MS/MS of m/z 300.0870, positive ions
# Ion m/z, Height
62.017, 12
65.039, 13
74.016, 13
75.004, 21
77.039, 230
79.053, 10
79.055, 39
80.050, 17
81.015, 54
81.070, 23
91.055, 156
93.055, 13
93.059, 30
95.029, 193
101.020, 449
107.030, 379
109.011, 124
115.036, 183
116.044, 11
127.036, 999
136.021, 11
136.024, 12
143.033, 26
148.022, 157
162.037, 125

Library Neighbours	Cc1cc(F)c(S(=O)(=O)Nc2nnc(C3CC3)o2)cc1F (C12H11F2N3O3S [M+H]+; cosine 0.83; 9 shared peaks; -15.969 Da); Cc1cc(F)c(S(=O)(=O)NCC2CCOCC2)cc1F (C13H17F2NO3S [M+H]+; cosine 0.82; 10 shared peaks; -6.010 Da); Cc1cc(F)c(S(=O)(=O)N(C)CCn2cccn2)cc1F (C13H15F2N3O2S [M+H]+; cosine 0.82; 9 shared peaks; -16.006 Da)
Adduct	[M+H-H2O]+
Candidate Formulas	C8H17ClFN5O5 (+0.2 ppm), C16H15NO6 (+1.1 ppm), C14H17F2NO3S (+1.8 ppm), C10H16N5O5P (+4.4 ppm), C9H15F4N5OS (-9.6 ppm); 57 CHNOPSFCl formulas within 10 ppm
Formula	C14H17F2NO3S
Fragments	127.036 C7H5F2+; 95.029 C6H4F+; 77.039 C6H5+
Smiles	Cc1cc(F)c(S(=O)(=O)NCC2CC3CCC2O3)cc1F
Instrument	Bruker timsTOF Pro 2
Collision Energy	60 eV
Ccs	166.3
